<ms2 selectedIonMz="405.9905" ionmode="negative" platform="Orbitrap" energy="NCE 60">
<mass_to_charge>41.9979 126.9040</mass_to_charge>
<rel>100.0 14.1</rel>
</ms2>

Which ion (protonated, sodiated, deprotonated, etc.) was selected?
[M-H]-
Monoisotopic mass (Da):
406.9978
Candidate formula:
C12H14IN3O5
For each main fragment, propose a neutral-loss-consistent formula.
41.9979 CNO-
Does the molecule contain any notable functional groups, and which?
ester, lactam, pyrimidine
SMILES:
CCOC(=O)C(N1CCCC1=O)n1cc(I)c(=O)[nH]c1=O
Which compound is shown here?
ethyl (5-iodo-2,4-dioxo-3,4-dihydro-1(2H)-pyrimidinyl)(2-oxo-1-pyrrolidinyl)acetate
